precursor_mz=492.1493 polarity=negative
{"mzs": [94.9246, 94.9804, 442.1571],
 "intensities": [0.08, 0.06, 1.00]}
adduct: [M+Cl]-
formula: C27H24FN3O3
precursor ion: C27H24ClFN3O3-
groups: amide, methoxy, benzene ring, aryl fluoride
smiles: COc1cc(=O)n(-c2ccc(F)cc2)nc1C(=O)NCCC(c1ccccc1)c1ccccc1
instrument: Orbitrap ID-X
collision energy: NCE 15%
